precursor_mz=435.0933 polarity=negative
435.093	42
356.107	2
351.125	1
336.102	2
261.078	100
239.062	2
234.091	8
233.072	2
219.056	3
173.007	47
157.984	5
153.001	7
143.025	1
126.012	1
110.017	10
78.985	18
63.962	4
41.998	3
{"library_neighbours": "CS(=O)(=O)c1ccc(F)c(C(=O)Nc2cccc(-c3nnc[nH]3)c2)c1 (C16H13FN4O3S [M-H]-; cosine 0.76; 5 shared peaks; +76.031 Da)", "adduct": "[M-H]-", "candidate_formulas": "C22H17FN4O3S (+0.1 ppm), C15H22F5N2O3PS (-0.7 ppm), C10H17F5N10S2 (+1.5 ppm), C9H22ClF5N8S2 (-2.7 ppm), C12H18F2N10O2S2 (-4.1 ppm); 149 CHNOPSFCl formulas within 5 ppm", "formula": "C22H17FN4O3S", "fragments": "261.078 C15H9N4O-; 153.001 C7H5O2S-; 78.985 CH3O2S-; 63.962 O2S-", "smiles": "c1cc(S(C)(=O)=O)cc(C(=O)Nc2ccc(-c3nc(-c4ccccc4)n[nH]3)cc2)c1F", "instrument": "Orbitrap ID-X", "collision_energy": "stepped or merged NCE 20/45/60"}
